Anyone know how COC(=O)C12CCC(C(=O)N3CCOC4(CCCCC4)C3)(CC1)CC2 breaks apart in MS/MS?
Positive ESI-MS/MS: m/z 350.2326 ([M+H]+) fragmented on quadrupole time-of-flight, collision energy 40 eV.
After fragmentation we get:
67.054 = 36
79.054 = 136
91.055 = 44
93.070 = 48
95.086 = 246
107.086 = 1000
125.060 = 77
135.081 = 274
167.107 = 466
238.145 = 30
239.128 = 85
256.154 = 50
350.233 = 128
CCS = 187.0
